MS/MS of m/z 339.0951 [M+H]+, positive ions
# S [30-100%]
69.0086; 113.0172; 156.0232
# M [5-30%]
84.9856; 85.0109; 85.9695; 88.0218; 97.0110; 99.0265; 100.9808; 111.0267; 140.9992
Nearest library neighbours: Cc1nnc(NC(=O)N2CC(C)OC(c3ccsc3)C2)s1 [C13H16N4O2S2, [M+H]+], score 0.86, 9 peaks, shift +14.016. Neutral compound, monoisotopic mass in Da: 338.0871. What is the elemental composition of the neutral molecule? C14H18N4O2S2. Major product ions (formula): 156.0232 C5H6N3OS+, 113.0172 C4H5N2S+, 99.0265 C5H7S+, 97.0110 C5H5S+, 69.0086 C2HN2O+. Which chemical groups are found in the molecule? urea; morpholine; thiophene. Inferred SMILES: CCc1nnc(NC(=O)N2CC(C)OC(c3ccsc3)C2)s1. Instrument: Bruker timsTOF Pro 2. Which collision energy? 60 eV. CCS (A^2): 179.7.
